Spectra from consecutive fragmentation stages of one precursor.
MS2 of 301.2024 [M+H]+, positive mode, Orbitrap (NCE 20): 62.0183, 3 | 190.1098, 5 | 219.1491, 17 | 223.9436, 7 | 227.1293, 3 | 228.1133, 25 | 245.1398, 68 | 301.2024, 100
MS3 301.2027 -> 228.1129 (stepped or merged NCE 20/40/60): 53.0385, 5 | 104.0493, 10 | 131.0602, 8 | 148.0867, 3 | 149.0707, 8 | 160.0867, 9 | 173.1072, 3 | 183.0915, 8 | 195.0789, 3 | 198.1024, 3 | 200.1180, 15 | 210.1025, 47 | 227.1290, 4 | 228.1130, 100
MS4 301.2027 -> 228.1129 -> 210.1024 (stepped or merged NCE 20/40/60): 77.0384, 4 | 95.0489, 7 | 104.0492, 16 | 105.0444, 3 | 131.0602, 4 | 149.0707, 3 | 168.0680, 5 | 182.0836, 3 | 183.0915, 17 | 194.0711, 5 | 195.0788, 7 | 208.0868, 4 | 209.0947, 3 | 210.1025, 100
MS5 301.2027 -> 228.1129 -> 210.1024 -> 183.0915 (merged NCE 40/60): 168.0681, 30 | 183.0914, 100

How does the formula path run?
C17H25N4O+ -(C4H11N)-> C13H14N3O+ -(H2O)-> C13H12N3+ -(CHN)-> C12H11N2+
State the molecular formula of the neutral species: C17H24N4O. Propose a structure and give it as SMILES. Cc1cc(C)c(C#N)c(N2CCC(C(=O)NC(C)(C)C)C2)n1.
